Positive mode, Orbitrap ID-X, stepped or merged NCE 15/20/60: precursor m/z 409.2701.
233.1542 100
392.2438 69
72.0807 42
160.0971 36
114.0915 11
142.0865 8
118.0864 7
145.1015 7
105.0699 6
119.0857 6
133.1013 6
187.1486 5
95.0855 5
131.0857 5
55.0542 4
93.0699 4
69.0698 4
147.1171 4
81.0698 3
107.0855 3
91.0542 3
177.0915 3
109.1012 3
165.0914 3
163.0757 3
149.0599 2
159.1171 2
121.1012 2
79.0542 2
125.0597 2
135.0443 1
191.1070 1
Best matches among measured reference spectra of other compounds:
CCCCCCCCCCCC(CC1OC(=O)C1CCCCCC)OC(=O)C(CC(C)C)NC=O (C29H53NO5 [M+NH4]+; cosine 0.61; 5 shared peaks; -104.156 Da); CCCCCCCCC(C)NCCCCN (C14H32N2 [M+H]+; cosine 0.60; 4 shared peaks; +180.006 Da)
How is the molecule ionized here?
[M+NH4]+
Formula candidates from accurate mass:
C22H33NO5 (+1.0 ppm), C12H31F2N7O5 (+2.0 ppm), C15H30FN7O4 (+5.0 ppm); 17 CHNOPSFCl formulas within 5 ppm
Neutral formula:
C22H33NO5
Which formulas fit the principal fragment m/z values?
392.2438 C22H34NO5+; 233.1542 C15H21O2+; 160.0971 C7H14NO3+; 114.0915 C6H12NO+; 72.0807 C4H10N+
Assigned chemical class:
Organoheterocyclic compounds / Naphthofurans
Natural-product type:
Terpenoids; Sesquiterpenoids
Connectivity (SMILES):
CC(=O)NC(C(=O)OC1CCC(C)(C)C2CCC3=C(COC3=O)C12C)C(C)C
Library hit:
Purpuride
